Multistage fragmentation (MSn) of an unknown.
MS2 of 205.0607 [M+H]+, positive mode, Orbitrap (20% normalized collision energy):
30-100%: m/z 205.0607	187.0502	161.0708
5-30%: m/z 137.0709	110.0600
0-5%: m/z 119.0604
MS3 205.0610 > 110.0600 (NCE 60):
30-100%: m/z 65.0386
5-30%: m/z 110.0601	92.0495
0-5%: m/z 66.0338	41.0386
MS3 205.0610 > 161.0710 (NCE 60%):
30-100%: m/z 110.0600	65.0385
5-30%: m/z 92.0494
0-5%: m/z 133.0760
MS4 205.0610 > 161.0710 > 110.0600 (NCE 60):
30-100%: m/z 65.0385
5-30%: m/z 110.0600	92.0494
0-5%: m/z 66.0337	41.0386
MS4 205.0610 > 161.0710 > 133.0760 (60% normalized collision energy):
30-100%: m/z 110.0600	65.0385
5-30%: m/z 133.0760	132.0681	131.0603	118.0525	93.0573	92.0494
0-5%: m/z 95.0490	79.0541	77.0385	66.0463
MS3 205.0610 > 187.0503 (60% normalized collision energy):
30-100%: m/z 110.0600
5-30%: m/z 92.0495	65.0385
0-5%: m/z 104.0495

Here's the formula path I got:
C10H9N2O3+ -(CO2)-> C9H9N2O+ -(C3HN)-> C6H8NO+
C10H9N2O3+ -(CO2)-> C9H9N2O+ -(CO)-> C8H9N2+
C10H9N2O3+ -(H2O)-> C10H7N2O2+
Formula: C10H8N2O3
Smiles: Cc1ccn2c(=O)c(C(=O)O)cnc2c1
